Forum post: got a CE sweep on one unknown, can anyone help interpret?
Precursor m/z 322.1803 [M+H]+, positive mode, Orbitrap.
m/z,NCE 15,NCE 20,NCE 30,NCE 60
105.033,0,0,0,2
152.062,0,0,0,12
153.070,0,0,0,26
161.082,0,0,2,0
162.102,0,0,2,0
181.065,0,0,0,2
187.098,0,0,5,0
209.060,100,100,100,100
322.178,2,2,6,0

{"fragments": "209.060 C14H9O2+, 153.070 C12H9+, 152.062 C12H8+", "formula": "C21H23NO2", "smiles": "N1(C2CCC(C)CC2)C(=O)c2ccccc2C1(O)c1ccccc1"}
